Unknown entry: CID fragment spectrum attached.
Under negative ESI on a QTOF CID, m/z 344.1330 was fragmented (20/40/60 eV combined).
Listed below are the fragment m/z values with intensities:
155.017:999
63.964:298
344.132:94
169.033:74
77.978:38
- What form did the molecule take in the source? [M-H]-
- Formula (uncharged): C19H23NO3S
- Structure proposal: CCC(C(=O)NCCS(=O)(=O)Cc1ccccc1)c1ccccc1
- What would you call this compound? 2-phenyl-N-(2-phenylmethanesulfonylethyl)butanamide
